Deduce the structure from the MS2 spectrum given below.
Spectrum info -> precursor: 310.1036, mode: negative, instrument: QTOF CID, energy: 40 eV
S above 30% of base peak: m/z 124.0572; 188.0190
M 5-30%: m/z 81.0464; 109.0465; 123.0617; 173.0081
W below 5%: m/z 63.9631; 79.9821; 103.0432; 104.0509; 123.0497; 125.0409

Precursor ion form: [M-H]-. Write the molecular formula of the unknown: C14H18FN3O2S. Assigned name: 3-fluoro-5-methyl-N-[2-(1-methyl-1H-pyrazol-4-yl)propan-2-yl]benzene-1-sulfonamide. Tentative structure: Cc1cc(F)cc(S(=O)(=O)NC(C)(C)c2cnn(C)c2)c1.
